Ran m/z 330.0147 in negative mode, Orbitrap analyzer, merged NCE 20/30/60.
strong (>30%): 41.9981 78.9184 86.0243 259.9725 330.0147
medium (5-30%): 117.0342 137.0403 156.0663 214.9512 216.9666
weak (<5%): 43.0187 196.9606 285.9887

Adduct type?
[M-H]-
Exact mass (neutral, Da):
331.0219
Q: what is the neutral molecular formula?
C13H15BrFNO3
Which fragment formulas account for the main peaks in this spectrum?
259.9725 C9H8BrFNO2-, 216.9666 C8H7BrFO-, 86.0243 C3H4NO2-, 78.9184 Br-, 41.9981 CNO-
Which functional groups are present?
amide; alcohol; benzene ring; aryl fluoride; aryl bromide
Candidate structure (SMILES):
c1c(C(C)(O)C(=O)NC2CC(O)C2)ccc(F)c1Br
